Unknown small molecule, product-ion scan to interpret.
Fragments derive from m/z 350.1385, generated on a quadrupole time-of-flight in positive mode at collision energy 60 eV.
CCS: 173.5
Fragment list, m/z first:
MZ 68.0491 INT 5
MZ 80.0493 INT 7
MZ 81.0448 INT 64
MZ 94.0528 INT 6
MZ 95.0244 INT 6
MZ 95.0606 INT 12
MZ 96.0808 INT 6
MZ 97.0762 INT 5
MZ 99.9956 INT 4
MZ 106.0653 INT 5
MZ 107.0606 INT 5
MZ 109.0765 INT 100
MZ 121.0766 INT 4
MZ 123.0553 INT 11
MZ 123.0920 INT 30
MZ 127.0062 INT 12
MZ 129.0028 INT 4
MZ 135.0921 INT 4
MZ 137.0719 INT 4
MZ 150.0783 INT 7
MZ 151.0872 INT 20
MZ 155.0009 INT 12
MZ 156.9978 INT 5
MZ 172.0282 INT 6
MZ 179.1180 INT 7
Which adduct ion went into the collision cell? [M+H]+. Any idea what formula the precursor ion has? C16H21ClN5O2+. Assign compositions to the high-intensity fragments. 155.0009 C6H4ClN2O+; 151.0872 C8H11N2O+; 127.0062 C5H4ClN2+; 123.0920 C7H11N2+; 123.0553 C6H7N2O+; 109.0765 C6H9N2+; 95.0606 C5H7N2+; 81.0448 C4H5N2+. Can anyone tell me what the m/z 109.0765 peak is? C6H9N2+. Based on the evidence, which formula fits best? C16H20ClN5O2. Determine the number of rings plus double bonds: 9. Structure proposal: CCn1cc(C2OCCCC2Nc2ncc(C(N)=O)cc2Cl)cn1.
